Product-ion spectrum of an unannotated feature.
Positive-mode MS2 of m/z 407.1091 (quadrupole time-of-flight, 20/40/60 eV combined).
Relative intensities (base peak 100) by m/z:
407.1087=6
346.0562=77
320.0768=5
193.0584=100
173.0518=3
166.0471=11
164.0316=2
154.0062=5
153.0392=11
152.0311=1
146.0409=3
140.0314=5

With [M+H]+ as the ion type, we get M = 407.1091 - 1.0073 = 406.1018.
Elemental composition C19H17ClF2N4O2 (+2.5 ppm, RDBE 12), picked from 212 formulas within 10 ppm.
Fragment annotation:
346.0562 C17H11ClF2N3O+, loss of C2H7NO
320.0768 C16H13ClF2N3+, loss of C3H5NO2
Product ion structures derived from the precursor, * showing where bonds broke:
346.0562 *C(=O)c1ccc(NCc2ccn(-c3ccc(F)cc3F)n2)cc1Cl
320.0768 *c1ccc(NCc2ccn(-c3ccc(F)cc3F)n2)cc1Cl
On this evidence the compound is 2-chloro-4-({[1-(2,4-difluorophenyl)-1H-pyrazol-3-yl]methyl}amino)-N-(2-hydroxyethyl)benzamide (C19H17ClF2N4O2), SMILES O=C(NCCO)c1ccc(NCc2ccn(-c3ccc(F)cc3F)n2)cc1Cl.
